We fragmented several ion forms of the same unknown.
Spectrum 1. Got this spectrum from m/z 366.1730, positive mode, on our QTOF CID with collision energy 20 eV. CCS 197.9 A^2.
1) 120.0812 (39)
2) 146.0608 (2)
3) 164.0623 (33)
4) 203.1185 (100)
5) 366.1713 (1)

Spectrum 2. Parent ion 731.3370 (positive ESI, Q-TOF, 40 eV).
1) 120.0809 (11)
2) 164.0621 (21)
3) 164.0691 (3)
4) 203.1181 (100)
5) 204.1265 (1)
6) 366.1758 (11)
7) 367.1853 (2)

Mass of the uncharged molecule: 365.1657 from 366.1730 as [M+H]+, 365.1649 from 731.3370 as [2M+H]+.
1. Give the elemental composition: C20H20FN5O
2. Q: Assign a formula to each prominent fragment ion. from the [2M+H]+ precursor, 203.1181 C12H15N2O+, 164.0621 C8H7FN3+, 120.0809 C8H10N+
3. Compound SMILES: CC(Nc1ncnc2c(F)cccc12)c1ccc(NC(=O)NC2CC2)cc1
